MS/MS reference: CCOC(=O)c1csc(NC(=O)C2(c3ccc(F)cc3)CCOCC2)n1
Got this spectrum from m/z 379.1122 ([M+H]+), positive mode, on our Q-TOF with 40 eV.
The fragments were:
peak(149.077, 100) <C10H10F+>
peak(109.045, 86) <C7H6F+>
peak(179.087, 65) <C11H12FO+>
peak(123.061, 46) <C8H8F+>
peak(126.996, 45) <C4H3N2OS+>
peak(135.061, 40) <C9H8F+>
peak(121.045, 32) <C8H6F+>
peak(161.077, 30) <C11H10F+>
peak(151.056, 17) <C9H8FO+>
peak(333.071, 8) <C16H14FN2O3S+>
peak(173.038, 8)
peak(146.053, 7) <C10H7F+>
peak(151.091, 6) <C10H12F+>
CCS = 190.8
